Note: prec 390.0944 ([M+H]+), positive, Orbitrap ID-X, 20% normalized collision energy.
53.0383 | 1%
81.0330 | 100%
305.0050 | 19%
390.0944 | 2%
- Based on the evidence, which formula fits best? C18H19N3O3S2
- Predicted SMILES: O=C(CSc1nc2ccsc2c(=O)n1Cc1ccco1)NC1CCCC1
